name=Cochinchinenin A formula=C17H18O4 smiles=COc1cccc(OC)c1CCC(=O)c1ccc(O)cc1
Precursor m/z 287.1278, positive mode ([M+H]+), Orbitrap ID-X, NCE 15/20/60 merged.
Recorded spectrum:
High (> 30 %): 151.0752 [C9H11O2+]; 91.0539 [C7H7+]. Mid (5–30 %): 287.1281 [C17H19O4+]; 109.0645 [C7H9O+]; 93.0696 [C7H9+]. Low (≤ 5 %): 123.0802 [C8H11O+]; 95.0488 [C6H7O+].
